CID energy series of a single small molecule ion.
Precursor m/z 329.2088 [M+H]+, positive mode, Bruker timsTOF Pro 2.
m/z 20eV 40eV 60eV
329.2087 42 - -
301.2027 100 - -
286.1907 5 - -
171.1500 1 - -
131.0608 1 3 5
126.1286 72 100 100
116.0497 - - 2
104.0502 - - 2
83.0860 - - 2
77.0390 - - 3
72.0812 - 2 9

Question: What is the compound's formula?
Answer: C17H24N6O
Question: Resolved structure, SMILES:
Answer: CC(C(=O)NCc1ccc(-c2nnn[nH]2)cc1)N1CCCCCC1
